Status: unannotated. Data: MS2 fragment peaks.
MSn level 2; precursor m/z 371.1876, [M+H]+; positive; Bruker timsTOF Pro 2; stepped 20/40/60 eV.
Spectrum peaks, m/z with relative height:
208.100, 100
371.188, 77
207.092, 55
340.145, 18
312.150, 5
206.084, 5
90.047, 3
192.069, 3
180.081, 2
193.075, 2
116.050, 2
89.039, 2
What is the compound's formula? C23H22N4O
What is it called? 3-({[4-(1H-1,3-benzodiazol-1-yl)phenyl]methyl}amino)-N,4-dimethylbenzamide
Predicted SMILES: CNC(=O)c1ccc(C)c(NCc2ccc(-n3cnc4ccccc43)cc2)c1
